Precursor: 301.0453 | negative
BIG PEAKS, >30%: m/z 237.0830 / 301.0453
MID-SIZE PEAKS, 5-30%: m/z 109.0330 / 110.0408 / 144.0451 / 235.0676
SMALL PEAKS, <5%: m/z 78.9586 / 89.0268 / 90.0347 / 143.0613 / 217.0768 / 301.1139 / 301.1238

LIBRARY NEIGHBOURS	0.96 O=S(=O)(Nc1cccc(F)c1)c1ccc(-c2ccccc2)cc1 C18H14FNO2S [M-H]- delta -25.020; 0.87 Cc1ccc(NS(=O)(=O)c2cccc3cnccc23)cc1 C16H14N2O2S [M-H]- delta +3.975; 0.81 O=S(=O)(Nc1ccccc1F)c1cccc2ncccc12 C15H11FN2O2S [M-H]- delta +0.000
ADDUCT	[M-H]-
NEUTRAL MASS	302.0525
FORMULA	C15H11FN2O2S
FRAGMENTS	110.0408 C6H5FN-, 89.0268 C6H3N-
SMILES	O=S(=O)(Nc1cccc(F)c1)c1ccc2ncccc2c1
INSTRUMENT	Orbitrap ID-X
COLLISION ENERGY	merged NCE 20/45/60
